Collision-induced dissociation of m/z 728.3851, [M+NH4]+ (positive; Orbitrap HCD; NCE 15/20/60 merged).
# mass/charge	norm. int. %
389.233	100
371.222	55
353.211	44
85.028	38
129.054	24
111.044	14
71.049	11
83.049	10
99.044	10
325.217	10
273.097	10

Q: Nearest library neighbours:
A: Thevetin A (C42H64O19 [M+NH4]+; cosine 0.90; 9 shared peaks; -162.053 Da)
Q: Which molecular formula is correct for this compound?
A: C36H54O14
Q: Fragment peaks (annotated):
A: 389.233 C23H33O5+; 371.222 C23H31O4+; 353.211 C23H29O3+; 129.054 C6H9O3+; 111.044 C6H7O2+; 85.028 C4H5O2+; 83.049 C5H7O+; 71.049 C4H7O+
Q: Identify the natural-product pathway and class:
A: Terpenoids; Steroids
Q: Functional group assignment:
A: lactone, aldehyde, alcohol, methoxy, glycoside, steroid-type tetracycle
Q: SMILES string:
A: COC1C(O)C(OC2CCC3(C=O)C(CCC4C3CCC3(C)C(C5=CC(=O)OC5)CCC43O)C2)OC(C)C1OC1OC(CO)C(O)C(O)C1O
Q: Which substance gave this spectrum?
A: Boivinide A
Q: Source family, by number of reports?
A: Apocynaceae
